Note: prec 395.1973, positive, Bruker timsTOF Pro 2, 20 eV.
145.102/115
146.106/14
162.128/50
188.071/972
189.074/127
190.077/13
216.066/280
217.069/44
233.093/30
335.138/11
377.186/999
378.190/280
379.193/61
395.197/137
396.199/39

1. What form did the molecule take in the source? [M+H]+
2. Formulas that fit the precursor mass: C13H30ClF3N6S (+1.8 ppm), C23H26N2O4 (+1.9 ppm), C21H31FN2S2 (-3.2 ppm); 90 CHNOPSFCl formulas within 10 ppm
3. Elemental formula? C23H26N2O4
4. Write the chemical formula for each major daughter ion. 377.186 C23H25N2O3+, 216.066 C12H10NO3+, 188.071 C11H10NO2+
5. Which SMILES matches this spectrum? c1cc2c(cc1C)C(=O)N(C(C)C(=O)NCC(CC(C)O)c1ccccc1)C2=O
